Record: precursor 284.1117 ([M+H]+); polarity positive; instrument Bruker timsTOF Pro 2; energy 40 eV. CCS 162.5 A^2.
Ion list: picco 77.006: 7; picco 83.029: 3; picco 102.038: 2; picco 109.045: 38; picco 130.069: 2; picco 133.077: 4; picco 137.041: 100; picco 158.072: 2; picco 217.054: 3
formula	C14H18FNO2S
smiles	Cc1cc(C(=O)N2CCS(=O)C(C)(C)C2)ccc1F
name	4-(4-fluoro-3-methylbenzoyl)-2,2-dimethyl-1lambda4-thiomorpholin-1-one
